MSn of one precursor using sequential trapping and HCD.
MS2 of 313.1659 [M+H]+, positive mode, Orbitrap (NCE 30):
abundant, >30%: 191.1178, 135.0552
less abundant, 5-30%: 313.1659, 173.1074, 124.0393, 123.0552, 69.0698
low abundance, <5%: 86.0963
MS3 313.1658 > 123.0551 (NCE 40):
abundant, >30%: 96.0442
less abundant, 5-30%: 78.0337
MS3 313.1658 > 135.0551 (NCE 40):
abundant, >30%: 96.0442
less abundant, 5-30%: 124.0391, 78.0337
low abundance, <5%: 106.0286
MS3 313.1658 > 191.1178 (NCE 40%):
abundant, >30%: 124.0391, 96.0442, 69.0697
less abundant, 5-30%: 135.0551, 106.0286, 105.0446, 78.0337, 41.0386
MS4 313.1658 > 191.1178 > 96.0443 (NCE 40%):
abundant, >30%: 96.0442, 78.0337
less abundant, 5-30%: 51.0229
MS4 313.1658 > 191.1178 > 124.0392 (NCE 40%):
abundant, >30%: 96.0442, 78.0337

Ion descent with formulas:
C17H21N4O2+ -(C11H14N2O)-> C6H7N2O+
C17H21N4O2+ -(C10H14N2O)-> C7H7N2O+
C17H21N4O2+ -(C6H6N2O)-> C11H15N2O+ -(C6H9N)-> C5H6NO+
Q: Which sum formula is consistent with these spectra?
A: C17H20N4O2
Q: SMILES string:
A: O=C(NCCCCCNC(=O)c1ccccn1)c1ccccn1
